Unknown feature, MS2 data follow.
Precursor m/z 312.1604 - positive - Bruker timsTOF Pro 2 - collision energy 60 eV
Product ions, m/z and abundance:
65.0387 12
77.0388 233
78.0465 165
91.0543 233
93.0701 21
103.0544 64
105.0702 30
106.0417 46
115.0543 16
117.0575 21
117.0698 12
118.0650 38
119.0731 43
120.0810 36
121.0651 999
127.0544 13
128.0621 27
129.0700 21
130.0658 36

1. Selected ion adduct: [M+H]+
2. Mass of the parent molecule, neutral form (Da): 311.1521
3. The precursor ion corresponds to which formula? C19H22NO3+
4. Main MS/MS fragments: 121.0651 C8H9O+, 119.0731 C8H9N+, 118.0650 C8H8N+, 106.0417 C7H6O+, 103.0544 C8H7+, 91.0543 C7H7+, 78.0465 C6H6+, 77.0388 C6H5+
5. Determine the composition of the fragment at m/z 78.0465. C6H6+
6. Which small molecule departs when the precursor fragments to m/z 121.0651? C11H13NO2
7. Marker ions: 121.0651 = methoxybenzyl, 91.0543 = benzyl/tropylium, 77.0388 = phenyl
8. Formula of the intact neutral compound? C19H21NO3
9. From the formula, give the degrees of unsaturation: 10
10. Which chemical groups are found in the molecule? amide, methoxy, benzene ring, morpholine
11. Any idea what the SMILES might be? COc1ccc(CC(=O)N2CCOC(c3ccccc3)C2)cc1
12. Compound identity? 2-(4-methoxyphenyl)-1-(2-phenylmorpholin-4-yl)ethan-1-one
